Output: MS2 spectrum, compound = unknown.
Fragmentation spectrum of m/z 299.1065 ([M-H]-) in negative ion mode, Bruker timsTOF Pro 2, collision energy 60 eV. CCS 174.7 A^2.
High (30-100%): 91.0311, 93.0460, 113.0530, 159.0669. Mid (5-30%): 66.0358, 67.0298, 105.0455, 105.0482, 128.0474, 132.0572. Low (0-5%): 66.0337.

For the [M-H]- case the neutral comes to 299.1065 + 1.0073 = 300.1138 Da.
At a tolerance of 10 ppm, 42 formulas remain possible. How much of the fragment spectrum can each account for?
C14H13FN6O +1.0 ppm, 98%
C11H14F2N6O2 -2.8 ppm, 100%
C12H18FN4O2P -4.5 ppm, 100%
C13H18ClFN4O -5.1 ppm, 98%
C13H17FN2O5 +5.4 ppm, 100%
Both C14H13FN6O and C11H14F2N6O2 account for the product ions equally. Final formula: C14H13FN6O (+1.0 ppm, RDBE 11).
Sub-formulas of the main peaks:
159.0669 C8H7N4-, loss of C6H5FN2O
113.0530 C5H6FN2-, loss of C9H6N4O
105.0455 C6H5N2-, loss of C8H7FN4O
93.0460 C5H5N2-, loss of C9H7FN4O
67.0298 C3H3N2-, loss of C11H9FN4O
The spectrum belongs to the C14H13FN6O compound n1cc(C(=O)Nc2ccc(-n3nccn3)cc2)cn1CCF.
